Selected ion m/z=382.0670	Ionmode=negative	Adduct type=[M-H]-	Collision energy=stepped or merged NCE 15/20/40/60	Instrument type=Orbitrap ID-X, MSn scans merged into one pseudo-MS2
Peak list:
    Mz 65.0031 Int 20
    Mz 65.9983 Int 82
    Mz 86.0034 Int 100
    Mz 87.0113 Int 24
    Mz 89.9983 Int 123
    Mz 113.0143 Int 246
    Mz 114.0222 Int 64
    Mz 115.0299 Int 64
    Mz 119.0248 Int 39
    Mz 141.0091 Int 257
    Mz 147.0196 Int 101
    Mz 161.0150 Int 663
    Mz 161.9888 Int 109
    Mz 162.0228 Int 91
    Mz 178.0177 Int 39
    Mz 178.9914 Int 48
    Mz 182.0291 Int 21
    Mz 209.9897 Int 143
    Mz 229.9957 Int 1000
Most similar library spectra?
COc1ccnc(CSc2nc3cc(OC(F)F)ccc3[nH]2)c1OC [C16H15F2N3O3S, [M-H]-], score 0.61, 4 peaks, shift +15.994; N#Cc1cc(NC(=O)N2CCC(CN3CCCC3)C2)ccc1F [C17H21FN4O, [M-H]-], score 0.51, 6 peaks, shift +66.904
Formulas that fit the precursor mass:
C16H15F2N3O4S (-2.2 ppm), C14H21Cl2FN3O2P (+2.7 ppm), C21H15ClFNO3 (+4.8 ppm); 82 CHNOPSFCl formulas within 5 ppm
Write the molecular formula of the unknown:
C16H15F2N3O4S
Formula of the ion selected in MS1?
C16H14F2N3O4S-
Note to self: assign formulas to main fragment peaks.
161.0150 C8H2FN2O-, 141.0091 C8HN2O-, 113.0143 C7HN2-
Chemical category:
Sulfinylbenzimidazoles
In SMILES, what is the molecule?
c1cc(OC(F)F)cc2[nH]c([S+]([O-])Cc3nccc(OC)c3OC)nc12
Which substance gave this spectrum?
pantoprazole
